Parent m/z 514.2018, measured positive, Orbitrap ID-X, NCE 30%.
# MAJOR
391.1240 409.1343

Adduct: [M+H]+
Candidate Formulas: C27H27N7O2S (-0.3 ppm), C15H36FN5O9S2 (+1.3 ppm), C19H35ClF3NO9 (-1.4 ppm), C32H32FNS2 (-2.9 ppm), C19H34ClF2N7OS2 (+4.4 ppm); 170 CHNOPSFCl formulas within 5 ppm
Formula: C27H27N7O2S
Fragments: 391.1240 C21H19N4O2S+
Smiles: c1ccc2sc3c(C(=O)NCc4cnc(C)cn4)c(=O)c4ccc(N5CCCN(C)CC5)nc4n3c2c1
